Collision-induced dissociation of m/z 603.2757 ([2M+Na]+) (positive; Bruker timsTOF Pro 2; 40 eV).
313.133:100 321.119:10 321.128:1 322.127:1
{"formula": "C16H19FN2O2"}
